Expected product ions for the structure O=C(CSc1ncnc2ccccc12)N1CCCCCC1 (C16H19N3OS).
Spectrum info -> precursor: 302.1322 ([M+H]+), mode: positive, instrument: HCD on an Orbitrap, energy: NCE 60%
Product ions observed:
98.096 (999, C6H12N+), 175.033 (294, C9H7N2S+), 55.054 (205, C4H7+), 131.060 (192, C8H7N2+), 44.049 (137, C2H6N+), 112.112 (121, C7H14N+), 62.018 (119), 129.045 (102, C8H5N2+), 58.065 (82, C3H8N+), 56.049 (65, C3H6N+), 203.028 (62, C10H7N2OS+), 81.070 (53, C6H9+)
